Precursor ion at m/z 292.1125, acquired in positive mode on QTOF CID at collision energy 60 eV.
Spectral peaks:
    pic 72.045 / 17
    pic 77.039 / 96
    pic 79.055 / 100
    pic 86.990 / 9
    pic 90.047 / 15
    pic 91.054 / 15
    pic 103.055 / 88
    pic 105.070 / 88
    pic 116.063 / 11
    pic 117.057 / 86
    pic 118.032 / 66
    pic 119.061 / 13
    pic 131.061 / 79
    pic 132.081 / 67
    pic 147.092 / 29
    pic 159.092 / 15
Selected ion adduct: [M+H]+. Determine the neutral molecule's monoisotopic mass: 291.1041. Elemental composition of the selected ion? C14H18N3O2S+. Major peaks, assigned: 147.092 C9H11N2+; 131.061 C8H7N2+; 118.032 C4H8NOS+; 105.070 C8H9+; 103.055 C8H7+; 79.055 C6H7+; 77.039 C6H5+; 72.045 C3H6NO+. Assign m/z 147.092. C9H11N2+. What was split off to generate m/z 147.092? C5H7NO2S. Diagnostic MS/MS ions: 91.054 = benzyl/tropylium; 77.039 = phenyl. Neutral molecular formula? C14H17N3O2S. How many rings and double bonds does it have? 8. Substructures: amide; thioether; benzene ring. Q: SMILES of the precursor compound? CCc1ccc(-c2noc(CSCC(=O)NC)n2)cc1.
